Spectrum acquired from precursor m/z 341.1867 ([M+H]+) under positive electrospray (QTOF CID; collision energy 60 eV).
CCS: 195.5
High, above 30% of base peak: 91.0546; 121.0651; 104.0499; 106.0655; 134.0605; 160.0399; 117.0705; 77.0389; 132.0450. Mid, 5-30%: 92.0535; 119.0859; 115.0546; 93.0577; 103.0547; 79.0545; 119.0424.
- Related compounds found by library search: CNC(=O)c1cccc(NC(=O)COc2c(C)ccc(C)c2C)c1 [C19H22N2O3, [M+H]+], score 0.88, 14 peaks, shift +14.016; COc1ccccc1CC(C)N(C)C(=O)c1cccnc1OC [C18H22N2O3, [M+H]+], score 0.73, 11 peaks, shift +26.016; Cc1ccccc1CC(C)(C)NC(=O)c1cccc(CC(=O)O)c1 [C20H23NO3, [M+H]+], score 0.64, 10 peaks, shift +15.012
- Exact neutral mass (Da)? 340.1787
- Possible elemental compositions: C17H25FN2O4 (-1.2 ppm), C12H26ClFN6O2 (+1.3 ppm), C20H24N2O3 (+2.1 ppm), C15H25ClN6O (+4.7 ppm); 41 CHNOPSFCl formulas within 10 ppm
- what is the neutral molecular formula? C20H24N2O3
- Give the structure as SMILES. CCNC(=O)c1cccc(NC(=O)COc2cc(C)ccc2CC)c1
